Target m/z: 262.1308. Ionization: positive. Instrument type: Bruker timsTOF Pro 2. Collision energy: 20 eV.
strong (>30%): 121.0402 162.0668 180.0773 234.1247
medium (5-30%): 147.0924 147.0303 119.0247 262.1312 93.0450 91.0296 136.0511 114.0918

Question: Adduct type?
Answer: [M+H]+
Question: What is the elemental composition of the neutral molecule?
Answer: C12H15N5O2
Question: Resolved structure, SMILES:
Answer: CC1CCOCCN1C(=O)c1cccn2nnnc12
Question: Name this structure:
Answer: 5-methyl-4-{[1,2,3,4]tetrazolo[1,5-a]pyridine-8-carbonyl}-1,4-oxazepane
